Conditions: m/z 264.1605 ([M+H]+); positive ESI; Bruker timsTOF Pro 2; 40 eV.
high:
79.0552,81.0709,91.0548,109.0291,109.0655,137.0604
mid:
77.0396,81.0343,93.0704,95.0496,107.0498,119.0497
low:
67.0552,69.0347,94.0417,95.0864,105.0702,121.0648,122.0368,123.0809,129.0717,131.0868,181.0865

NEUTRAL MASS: 263.1521
PRECURSOR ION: C15H22NO3+
FRAGMENTS: 137.0604 C8H9O2+, 109.0291 C6H5O2+, 91.0548 C7H7+
FORMULA: C15H21NO3
RDBE: 6
GROUPS: amide; morpholine; furan
SMILES: CC(C)c1ccoc1C(=O)N1CCOC(C2CC2)C1
